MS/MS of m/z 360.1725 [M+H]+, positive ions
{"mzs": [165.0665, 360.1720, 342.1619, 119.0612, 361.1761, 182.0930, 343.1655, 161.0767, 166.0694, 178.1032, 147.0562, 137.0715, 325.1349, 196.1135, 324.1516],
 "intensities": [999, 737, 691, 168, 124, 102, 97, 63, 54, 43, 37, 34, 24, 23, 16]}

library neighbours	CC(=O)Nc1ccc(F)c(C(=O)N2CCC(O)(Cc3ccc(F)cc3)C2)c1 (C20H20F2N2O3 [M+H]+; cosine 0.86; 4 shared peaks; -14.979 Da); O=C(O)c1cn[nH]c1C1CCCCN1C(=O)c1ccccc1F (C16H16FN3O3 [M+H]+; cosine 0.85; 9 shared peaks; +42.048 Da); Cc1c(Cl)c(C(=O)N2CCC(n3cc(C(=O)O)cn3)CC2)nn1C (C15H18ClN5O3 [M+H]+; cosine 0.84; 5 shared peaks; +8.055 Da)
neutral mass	359.1645
candidate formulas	C19H22FN3O3 (+2.0 ppm), C12H19F2N9O2 (+6.3 ppm), C17H21F4N3O (+8.8 ppm), C9H26FN9OS2 (-9.3 ppm); 66 CHNOPSFCl formulas within 10 ppm
formula	C19H22FN3O3
neutral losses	H2O (water) to 342.1619
smiles	O=C(NC1CC(O)(Cc2cccc(F)c2)C1)c1c[nH]nc1C1CCOC1
instrument	Bruker timsTOF Pro 2
collision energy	20 eV
ccs	189.5
